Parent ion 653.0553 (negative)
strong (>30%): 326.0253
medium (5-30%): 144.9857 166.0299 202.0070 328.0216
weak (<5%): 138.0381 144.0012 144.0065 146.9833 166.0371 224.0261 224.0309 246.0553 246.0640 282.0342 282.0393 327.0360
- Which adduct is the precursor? [2M-H]-
- Best-fit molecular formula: C14H11ClFNO5
- Determine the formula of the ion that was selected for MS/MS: C28H21Cl2F2N2O10-
- Which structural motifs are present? carboxylic acid, amide, benzene ring, furan, aryl fluoride, aryl chloride
- Putative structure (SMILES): O=C(COc1ccc(F)cc1Cl)NCc1ccc(C(=O)O)o1
- MS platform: Bruker timsTOF Pro 2
- Energy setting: stepped 20/40/60 eV
- CCS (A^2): 240.4
